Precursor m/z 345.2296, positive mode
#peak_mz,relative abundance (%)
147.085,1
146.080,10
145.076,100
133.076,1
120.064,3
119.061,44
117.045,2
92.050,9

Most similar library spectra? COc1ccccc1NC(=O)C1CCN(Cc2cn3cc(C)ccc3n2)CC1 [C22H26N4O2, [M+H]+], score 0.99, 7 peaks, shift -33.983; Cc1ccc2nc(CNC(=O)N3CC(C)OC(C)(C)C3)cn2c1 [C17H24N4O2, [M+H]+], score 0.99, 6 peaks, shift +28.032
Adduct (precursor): [M+H]+
MolecularFormula: C19H28N4O2
Main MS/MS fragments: 145.076 C9H9N2+, 119.061 C7H7N2+, 92.050 C6H6N+
Can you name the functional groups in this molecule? tertiary amine; carbamate; pyridine; piperidine; imidazole
Report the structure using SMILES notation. Cc1ccc2nc(CN3CCC(NC(=O)OC(C)(C)C)CC3)cn2c1
Which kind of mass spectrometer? Bruker timsTOF Pro 2
CE: 60 eV
Collision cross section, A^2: 192.3
